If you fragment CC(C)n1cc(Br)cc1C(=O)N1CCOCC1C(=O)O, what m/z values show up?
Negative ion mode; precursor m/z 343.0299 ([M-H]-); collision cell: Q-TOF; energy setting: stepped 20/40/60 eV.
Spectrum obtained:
m/z (Th), rel. int.
78.920, 12
143.946, 100
185.993, 10
229.983, 87
343.031, 36
CCS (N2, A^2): 170.2
